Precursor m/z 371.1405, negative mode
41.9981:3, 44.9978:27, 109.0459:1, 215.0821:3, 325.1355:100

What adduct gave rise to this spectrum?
[M+HCOO]-
Neutral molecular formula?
C19H19FN2O2
What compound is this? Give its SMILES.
O=C(Cc1cccc(F)c1)NC1CCC(=O)NC1c1ccccc1
Which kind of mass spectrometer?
Orbitrap ID-X
CE:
NCE 15
